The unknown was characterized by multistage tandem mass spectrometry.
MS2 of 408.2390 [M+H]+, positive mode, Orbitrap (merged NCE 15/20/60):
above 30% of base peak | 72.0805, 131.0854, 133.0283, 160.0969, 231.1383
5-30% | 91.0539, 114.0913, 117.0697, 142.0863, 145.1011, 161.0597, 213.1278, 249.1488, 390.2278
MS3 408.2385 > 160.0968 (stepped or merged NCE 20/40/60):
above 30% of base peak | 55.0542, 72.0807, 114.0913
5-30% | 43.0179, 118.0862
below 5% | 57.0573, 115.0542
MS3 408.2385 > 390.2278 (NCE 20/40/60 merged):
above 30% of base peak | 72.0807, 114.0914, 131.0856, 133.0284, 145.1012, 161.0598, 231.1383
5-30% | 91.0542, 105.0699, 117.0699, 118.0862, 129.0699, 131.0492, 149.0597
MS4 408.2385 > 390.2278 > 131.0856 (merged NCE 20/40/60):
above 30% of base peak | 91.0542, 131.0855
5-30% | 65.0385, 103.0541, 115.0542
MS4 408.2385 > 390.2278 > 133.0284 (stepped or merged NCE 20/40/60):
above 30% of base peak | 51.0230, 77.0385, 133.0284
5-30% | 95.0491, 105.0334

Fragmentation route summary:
C22H34NO6+ -(C15H20O3)-> C7H14NO3+
C22H34NO6+ -(H2O)-> C22H32NO5+ -(C12H21NO5)-> C10H11+
C22H34NO6+ -(H2O)-> C22H32NO5+ -(C14H27NO3)-> C8H5O2+
{"formula": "C22H33NO6", "np_class": "Terpenoids / Sesquiterpenoids / Drimane sesquiterpenoids", "smiles": "CC(=O)NC(C(=O)OC1CCC(C)(C)C2CC=C3C(=O)OCC3(O)C12C)C(C)C", "name": "Berkedrimane B"}
